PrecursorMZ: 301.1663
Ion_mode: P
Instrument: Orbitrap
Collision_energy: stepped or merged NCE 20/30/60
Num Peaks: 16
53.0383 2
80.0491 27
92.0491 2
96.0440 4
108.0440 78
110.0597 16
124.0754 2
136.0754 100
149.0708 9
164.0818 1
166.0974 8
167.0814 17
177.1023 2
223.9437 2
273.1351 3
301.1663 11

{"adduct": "[M+H]+", "formula": "C16H20N4O2", "groups": "amide; pyridine; pyrazole", "smiles": "CCOc1ncccc1CNC(=O)c1n[nH]c2c1CCCC2", "name": "N-[(2-ETHOXYPYRIDIN-3-YL)METHYL]-4,5,6,7-TETRAHYDRO-1H-INDAZOLE-3-CARBOXAMIDE"}
